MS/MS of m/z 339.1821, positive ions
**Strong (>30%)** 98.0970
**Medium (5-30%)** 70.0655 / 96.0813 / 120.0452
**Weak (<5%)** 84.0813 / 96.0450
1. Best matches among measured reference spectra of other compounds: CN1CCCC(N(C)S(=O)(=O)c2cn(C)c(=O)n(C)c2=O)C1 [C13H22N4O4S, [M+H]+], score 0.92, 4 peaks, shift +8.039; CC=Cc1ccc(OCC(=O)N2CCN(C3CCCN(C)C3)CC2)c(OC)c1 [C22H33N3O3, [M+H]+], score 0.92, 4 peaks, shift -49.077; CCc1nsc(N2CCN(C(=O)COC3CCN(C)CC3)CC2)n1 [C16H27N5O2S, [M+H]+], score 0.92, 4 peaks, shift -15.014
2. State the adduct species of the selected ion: [M+H]+
3. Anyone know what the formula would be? C19H22N4O2
4. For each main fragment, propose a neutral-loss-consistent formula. 98.0970 C6H12N+, 96.0813 C6H10N+, 70.0655 C4H8N+
5. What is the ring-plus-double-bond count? 11
6. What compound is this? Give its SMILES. CN1CCCCC1C(=O)Nc1cccc(C(=O)Nc2ccccn2)c1
7. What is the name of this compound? 1-methyl-N-{3-[(pyridin-2-yl)carbamoyl]phenyl}piperidine-2-carboxamide
8. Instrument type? Bruker timsTOF Pro 2
9. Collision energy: 40 eV
10. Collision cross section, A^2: 195.3
